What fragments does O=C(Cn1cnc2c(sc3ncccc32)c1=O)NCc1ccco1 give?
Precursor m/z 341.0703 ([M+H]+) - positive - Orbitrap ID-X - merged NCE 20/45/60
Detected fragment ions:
204.0227:999 341.0702:898 81.0334:603 188.0277:584 216.0228:317 244.0177:268 161.0168:196 186.0121:146
